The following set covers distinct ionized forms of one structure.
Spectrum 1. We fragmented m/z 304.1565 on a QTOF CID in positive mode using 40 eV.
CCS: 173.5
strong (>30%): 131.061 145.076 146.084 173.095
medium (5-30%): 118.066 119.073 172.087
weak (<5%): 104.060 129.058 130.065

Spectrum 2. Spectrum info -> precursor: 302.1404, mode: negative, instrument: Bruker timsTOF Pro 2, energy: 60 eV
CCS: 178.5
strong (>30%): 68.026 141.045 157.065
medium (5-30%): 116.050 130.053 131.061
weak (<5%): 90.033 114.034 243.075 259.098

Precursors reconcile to 303.1492 from 304.1565 as [M+H]+; 303.1477 from 302.1404 as [M-H]-.
Formula: C18H17N5. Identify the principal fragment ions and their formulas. from the [M+H]+ precursor, 173.095 C10H11N3+; 146.084 C9H10N2+; 145.076 C9H9N2+; 131.061 C8H7N2+; 118.066 C8H8N+. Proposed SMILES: c1(CNc2cccc(C#N)c2C)ccc(-n2cncn2)c(C)c1.
